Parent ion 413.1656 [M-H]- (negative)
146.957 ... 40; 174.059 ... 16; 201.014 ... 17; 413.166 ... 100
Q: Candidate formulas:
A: C21H26N4O3S (+0.8 ppm), C18H27FN4O4S (-2.0 ppm), C18H33ClF2N2S2 (-3.1 ppm), C14H23FN10O2S (+4.5 ppm); 71 CHNOPSFCl formulas within 5 ppm
Q: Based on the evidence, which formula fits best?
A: C21H26N4O3S
Q: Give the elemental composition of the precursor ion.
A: C21H25N4O3S-
Q: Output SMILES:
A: C1CCc2c(SCC(=O)NCC3CCCO3)nc(=O)n(Cc3ccncc3)c2C1
Q: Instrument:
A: Orbitrap ID-X
Q: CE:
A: NCE 20%
